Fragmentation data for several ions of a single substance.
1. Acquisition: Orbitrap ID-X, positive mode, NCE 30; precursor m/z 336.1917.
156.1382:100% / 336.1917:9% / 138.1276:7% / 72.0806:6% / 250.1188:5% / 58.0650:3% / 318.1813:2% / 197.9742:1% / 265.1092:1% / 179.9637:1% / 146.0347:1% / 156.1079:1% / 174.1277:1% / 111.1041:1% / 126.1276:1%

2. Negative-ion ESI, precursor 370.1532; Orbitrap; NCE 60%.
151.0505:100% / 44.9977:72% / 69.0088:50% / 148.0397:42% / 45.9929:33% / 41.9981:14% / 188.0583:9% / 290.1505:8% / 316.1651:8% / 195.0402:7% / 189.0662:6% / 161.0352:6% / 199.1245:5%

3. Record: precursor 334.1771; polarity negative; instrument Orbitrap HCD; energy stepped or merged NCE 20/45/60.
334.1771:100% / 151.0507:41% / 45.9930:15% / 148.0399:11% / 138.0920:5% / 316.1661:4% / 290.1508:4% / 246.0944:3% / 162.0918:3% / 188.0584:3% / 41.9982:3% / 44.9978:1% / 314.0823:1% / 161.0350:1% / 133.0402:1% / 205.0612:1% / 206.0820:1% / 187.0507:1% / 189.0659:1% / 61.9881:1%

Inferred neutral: 335.1844 from 336.1917 as [M+H]+; 335.1838 from 370.1532 as [M+Cl]-; 335.1844 from 334.1771 as [M-H]-
formula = C17H25N3O4
fragments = from the [M+H]+ precursor, 250.1188 C12H16N3O3+; 156.1382 C9H18NO+; 138.1276 C9H16N+; 72.0806 C4H10N+
smiles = [N+](=O)([O-])c1cccc(NC(=O)C(C)N2CCCC(C(C)O)C2)c1C
